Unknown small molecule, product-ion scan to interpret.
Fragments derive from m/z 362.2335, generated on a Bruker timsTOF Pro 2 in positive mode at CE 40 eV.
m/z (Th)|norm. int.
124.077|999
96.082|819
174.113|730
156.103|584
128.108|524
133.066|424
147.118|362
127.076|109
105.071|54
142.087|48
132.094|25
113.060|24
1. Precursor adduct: [M+H]+
2. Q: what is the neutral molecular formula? C21H31NO4
3. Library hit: 1-[3-(4-tert-butylphenyl)propanoyl]-3-(methoxymethyl)piperidine-3-carboxylic acid
4. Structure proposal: COCC1(C(=O)O)CCCN(C(=O)CCc2ccc(C(C)(C)C)cc2)C1
